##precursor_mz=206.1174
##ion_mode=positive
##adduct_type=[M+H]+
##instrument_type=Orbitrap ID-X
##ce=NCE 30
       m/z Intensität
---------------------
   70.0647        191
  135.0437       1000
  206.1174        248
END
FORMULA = C12H15NO2
GROUPS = carboxylic acid, tertiary amine, benzene ring, pyrrolidine
SMILES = O=C(O)c1cccc(CN2CCCC2)c1
